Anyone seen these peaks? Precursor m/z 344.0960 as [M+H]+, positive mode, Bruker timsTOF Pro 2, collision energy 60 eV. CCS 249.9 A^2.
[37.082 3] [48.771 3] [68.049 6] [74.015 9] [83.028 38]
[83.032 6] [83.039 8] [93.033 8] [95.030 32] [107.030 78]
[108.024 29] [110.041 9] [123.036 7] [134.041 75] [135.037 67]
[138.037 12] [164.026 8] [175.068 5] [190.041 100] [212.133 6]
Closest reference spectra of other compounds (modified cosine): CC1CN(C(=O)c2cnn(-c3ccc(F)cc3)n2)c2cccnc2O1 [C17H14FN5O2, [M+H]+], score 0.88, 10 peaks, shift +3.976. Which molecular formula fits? C16H11F2N5O2. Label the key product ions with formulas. 190.041 C9H5FN3O+, 108.024 C6H3FN+, 107.030 C7H4F+. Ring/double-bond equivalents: 13. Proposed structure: c1cc(F)ccc1-n1ncc(C(=O)Nc2ccc(C(N)=O)cc2F)n1. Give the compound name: N-(4-carbamoyl-2-fluorophenyl)-2-(4-fluorophenyl)-2H-1,2,3-triazole-4-carboxamide.
